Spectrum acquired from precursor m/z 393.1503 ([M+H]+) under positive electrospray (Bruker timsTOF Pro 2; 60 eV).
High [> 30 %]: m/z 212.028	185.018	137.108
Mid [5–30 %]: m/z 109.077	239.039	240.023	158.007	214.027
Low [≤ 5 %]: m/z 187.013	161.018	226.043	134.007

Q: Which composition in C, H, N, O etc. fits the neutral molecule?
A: C20H20N6OS
Q: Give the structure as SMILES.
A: Cc1cc(C)n(CCCNC(=O)c2nccnc2-c2nc3ccccc3s2)n1
Q: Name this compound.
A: 3-(1,3-benzothiazol-2-yl)-N-[3-(3,5-dimethyl-1H-pyrazol-1-yl)propyl]pyrazine-2-carboxamide
